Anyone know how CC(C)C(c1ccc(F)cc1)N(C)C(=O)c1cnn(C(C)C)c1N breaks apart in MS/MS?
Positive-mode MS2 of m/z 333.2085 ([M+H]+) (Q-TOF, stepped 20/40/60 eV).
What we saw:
109.046 0.97 [C7H6F+] | 110.037 0.39 [C4H4N3O+] | 123.062 0.07 [C8H8F+] | 141.078 0.20 [C5H9N4O+] | 151.093 0.21 [C10H12F+] | 152.087 0.05 | 183.125 0.12 [C8H15N4O+] | 333.209 1.00 [C18H26FN4O+]
